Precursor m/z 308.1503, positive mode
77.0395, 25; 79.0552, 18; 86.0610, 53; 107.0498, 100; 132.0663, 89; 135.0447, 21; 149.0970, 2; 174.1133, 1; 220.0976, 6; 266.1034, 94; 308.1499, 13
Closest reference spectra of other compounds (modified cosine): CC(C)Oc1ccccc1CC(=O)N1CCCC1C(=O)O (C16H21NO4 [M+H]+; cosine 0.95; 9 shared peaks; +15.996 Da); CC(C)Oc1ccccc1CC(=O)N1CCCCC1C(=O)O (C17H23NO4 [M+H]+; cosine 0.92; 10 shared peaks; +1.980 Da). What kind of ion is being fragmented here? [M+H]+. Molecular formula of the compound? C16H21NO5. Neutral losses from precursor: C3H6 (propene) to 266.1034. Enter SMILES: CC(C)Oc1ccccc1CC(=O)N1CCOC(C(=O)O)C1. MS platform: Bruker timsTOF Pro 2. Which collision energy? 20/40/60 eV combined. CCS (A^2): 169.3.
